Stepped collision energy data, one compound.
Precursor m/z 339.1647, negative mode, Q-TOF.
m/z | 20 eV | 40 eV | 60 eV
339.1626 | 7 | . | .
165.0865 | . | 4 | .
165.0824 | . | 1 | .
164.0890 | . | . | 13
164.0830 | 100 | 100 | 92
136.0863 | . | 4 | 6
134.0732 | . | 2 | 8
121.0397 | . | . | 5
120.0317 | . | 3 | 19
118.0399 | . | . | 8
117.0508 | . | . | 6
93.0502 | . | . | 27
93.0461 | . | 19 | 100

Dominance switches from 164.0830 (C8H10N3O-) to 93.0461 (C5H5N2-) across the collision energy range.
Question: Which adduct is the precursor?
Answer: [M-H]-
Question: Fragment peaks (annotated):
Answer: 164.0890 C7H12F2NO-, 164.0830 C8H10N3O-, 120.0317 C6H4N2O-, 93.0502 C4H7F2-, 93.0461 C5H5N2-
Question: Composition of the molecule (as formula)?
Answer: C16H22F2N4O2
Question: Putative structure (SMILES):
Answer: CN(C)C(=O)c1ccnc(NC(=O)NCCC2CCC(F)(F)C2)c1
